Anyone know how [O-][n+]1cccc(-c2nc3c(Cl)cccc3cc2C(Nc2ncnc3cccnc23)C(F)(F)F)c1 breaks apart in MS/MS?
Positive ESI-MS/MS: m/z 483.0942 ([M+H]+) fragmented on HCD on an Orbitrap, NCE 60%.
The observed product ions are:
strong (>30%): 266.048 269.028 147.066
medium (5-30%): 251.037 320.032 406.073 130.040 277.040
